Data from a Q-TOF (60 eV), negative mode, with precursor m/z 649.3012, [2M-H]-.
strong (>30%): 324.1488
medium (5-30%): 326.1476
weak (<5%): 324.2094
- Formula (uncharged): C17H19N5O2
